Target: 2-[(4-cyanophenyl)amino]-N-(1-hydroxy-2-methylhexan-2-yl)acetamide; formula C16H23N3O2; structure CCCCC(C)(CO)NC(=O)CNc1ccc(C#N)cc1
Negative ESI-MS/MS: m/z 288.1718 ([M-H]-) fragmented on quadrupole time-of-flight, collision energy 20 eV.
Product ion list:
Peak m/z  Intensity %
116.038  4
130.124  74
131.060  23
157.041  40
258.154  6
270.162  15
288.172  100
CCS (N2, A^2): 178.4
